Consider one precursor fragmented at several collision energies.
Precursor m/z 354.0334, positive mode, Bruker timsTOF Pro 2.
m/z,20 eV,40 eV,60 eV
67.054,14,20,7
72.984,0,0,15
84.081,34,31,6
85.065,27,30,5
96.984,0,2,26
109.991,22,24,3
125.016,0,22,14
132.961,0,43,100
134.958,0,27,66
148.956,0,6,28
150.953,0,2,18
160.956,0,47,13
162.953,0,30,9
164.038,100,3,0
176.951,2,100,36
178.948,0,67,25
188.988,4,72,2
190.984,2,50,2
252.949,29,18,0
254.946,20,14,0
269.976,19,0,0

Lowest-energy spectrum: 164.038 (C5H10NO3S+) on top. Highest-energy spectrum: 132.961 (C5H3Cl2+) on top.
By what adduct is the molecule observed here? [M+H]+
Fragment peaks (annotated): 269.976 C8H10Cl2NO3S+; 252.949 C8H7Cl2O3S+; 188.988 C8H7Cl2O+; 164.038 C5H10NO3S+; 160.956 C6H3Cl2O+; 132.961 C5H3Cl2+; 125.016 C7H6Cl+; 85.065 C5H9O+
Give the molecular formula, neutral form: C13H17Cl2NO4S
Resolved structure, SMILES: CCOc1cc(Cl)c(S(=O)(=O)NCC2CCCO2)cc1Cl
